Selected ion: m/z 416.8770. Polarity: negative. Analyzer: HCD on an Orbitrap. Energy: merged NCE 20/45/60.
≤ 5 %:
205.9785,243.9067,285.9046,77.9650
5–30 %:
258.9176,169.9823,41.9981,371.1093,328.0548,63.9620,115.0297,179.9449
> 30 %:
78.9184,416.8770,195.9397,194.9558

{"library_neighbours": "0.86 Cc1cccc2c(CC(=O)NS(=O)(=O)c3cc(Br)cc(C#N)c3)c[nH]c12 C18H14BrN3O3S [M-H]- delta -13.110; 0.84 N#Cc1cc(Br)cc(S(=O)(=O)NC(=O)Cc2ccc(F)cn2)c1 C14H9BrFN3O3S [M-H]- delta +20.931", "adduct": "[M-H]-", "formula": "C13H8BrClN2O3S2", "diagnostic_ions": "78.9184 = bromide; 41.9981 = cyanate", "smiles": "N#Cc1cc(Br)cc(S(=O)(=O)NC(=O)Cc2ccc(Cl)s2)c1"}
